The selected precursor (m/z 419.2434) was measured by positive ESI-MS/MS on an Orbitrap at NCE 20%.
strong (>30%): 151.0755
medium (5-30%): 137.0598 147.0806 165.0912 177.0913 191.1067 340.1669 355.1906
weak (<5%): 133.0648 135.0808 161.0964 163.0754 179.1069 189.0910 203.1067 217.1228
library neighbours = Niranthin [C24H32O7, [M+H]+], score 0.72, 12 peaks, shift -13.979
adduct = [M+H]+
formula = C24H34O6
class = Lignans, neolignans and related compounds > Dibenzylbutane lignans
smiles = COCC(Cc1ccc(OC)c(OC)c1)C(COC)Cc1ccc(OC)c(OC)c1
name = Phyllanthin
main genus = Phyllanthus
